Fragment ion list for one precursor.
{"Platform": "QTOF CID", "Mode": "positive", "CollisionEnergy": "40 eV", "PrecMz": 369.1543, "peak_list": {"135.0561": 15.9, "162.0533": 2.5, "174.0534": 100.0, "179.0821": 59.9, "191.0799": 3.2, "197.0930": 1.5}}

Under [M+H]+, neutral M equals 369.1543 - 1.0073 = 368.1470 Da.
Taking C17H19F3N4O2 from the 86 candidates at 10 ppm (+2.8 ppm error, RDBE 9).
Interpretation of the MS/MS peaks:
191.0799 C8H10F3N2+, loss of C9H10N2O2
179.0821 C9H11N2O2+, loss of C8H9F3N2
174.0534 C8H7F3N+, loss of C9H13N3O2
Possible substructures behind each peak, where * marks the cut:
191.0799 *NCCc1ccc(C(F)(F)F)cn1
179.0821 *C(=O)c1n[nH]c2c1CC(C)OC2C
174.0534 *CCc1ccc(C(F)(F)F)cn1
Match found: C17H19F3N4O2 / CC1Cc2c(C(=O)NCCc3ccc(C(F)(F)F)cn3)n[nH]c2C(C)O1
